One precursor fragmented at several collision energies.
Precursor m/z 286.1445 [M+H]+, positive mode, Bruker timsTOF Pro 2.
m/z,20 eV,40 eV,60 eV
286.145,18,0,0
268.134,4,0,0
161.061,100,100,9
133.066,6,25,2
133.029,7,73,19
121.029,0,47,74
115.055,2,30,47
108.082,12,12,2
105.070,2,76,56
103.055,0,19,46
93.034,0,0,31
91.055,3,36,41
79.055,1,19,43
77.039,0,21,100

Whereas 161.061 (C10H9O2+) is the most intense fragment under gentle conditions, 77.039 (C6H5+) prevails under harsh ones.
FORMULA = C17H19NO3
SMILES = C#CC1(O)CCN(C(=O)c2ccccc2OCC=C)CC1
